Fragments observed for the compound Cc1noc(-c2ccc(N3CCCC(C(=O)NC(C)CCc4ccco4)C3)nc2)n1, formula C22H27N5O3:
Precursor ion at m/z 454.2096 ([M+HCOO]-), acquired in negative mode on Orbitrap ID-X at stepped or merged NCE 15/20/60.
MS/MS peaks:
mid-size peaks (5-30%) at m/z 408.2041 [C22H26N5O3-],95.0495 [C6H7O-].
big peaks (>30%) at m/z 44.9977.
